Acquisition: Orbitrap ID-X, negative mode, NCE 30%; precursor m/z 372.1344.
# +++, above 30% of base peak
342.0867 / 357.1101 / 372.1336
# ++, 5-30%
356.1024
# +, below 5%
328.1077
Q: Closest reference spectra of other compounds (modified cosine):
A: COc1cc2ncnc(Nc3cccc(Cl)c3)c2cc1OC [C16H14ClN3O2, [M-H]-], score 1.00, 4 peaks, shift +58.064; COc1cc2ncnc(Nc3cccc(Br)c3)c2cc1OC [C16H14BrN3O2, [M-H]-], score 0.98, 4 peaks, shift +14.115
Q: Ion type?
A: [M-H]-
Q: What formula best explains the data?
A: C22H19N3O3
Q: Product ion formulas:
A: 357.1101 C21H15N3O3-; 356.1024 C21H14N3O3-; 342.0867 C20H12N3O3-
Q: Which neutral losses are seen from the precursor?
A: CH3 (a methyl radical) to 357.1101
Q: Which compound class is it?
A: Benzene and substituted derivatives / Diphenylethers
Q: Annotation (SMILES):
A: COc1cc2ncnc(Nc3ccc(Oc4ccccc4)cc3)c2cc1OC
